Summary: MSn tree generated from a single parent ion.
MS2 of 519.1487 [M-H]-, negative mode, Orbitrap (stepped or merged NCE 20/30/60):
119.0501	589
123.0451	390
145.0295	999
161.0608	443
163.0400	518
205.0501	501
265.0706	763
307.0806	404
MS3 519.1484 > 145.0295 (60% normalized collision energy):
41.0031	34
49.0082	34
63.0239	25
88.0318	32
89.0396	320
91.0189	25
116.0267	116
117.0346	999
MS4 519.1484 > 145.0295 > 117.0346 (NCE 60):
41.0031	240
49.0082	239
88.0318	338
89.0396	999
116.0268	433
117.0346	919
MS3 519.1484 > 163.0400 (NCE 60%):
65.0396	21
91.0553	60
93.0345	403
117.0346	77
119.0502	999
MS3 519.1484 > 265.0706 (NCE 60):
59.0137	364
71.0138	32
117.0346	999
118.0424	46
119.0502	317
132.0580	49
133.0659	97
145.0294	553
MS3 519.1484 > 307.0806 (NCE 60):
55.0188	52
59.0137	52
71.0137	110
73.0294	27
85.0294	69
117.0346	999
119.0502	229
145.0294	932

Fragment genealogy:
C25H27O12- -(C16H22O10)-> C9H5O2- -(CO)-> C8H5O-
C25H27O12- -(C16H20O9)-> C9H7O3-
C25H27O12- -(C12H14O6)-> C13H13O6-
C25H27O12- -(C10H12O5)-> C15H15O7-
{"formula": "C25H28O12", "smiles": "C=C1C(O)CC2C(C(=O)O)=COC(OC3OC(COC(=O)C=Cc4ccc(O)cc4)C(O)C(O)C3O)C12"}
